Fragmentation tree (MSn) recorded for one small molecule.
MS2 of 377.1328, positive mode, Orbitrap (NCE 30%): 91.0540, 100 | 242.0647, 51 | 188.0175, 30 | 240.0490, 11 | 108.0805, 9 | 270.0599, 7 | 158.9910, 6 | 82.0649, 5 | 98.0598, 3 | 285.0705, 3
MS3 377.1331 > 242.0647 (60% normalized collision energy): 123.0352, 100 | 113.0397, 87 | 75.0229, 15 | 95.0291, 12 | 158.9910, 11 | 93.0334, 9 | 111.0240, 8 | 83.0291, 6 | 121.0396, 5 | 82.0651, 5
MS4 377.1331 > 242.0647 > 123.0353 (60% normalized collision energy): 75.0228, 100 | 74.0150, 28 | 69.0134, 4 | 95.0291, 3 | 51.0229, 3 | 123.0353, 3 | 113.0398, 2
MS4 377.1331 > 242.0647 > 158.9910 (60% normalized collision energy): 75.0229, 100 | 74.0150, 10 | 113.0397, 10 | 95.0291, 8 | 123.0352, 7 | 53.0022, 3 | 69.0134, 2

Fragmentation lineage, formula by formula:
C19H22FN2O3S+ -(C8H9NO)-> C11H13FNO2S+ -(C8H4F)-> C3H9NO2S+
C19H22FN2O3S+ -(C8H9NO)-> C11H13FNO2S+ -(C5H9N)-> C6H4FO2S+
- Ionized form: [M+H]+
- Molecular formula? C19H21FN2O3S
- SMILES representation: O=C(NCc1ccccc1)C1CCN(S(=O)(=O)c2ccccc2F)CC1
